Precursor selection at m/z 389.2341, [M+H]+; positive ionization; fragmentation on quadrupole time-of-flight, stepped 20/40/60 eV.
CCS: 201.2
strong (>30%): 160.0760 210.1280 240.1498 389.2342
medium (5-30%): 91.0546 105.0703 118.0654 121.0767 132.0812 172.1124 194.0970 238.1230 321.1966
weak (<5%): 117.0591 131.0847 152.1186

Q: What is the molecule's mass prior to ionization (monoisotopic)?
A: 388.2263
Q: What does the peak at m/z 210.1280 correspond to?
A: C15H16N+
Q: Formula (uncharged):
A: C24H28N4O
Q: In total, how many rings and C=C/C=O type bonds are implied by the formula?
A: 13
Q: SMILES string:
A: Cc1cc(C)cc(NC(=O)C(c2ccccc2)N2CCC(n3cccn3)CC2)c1
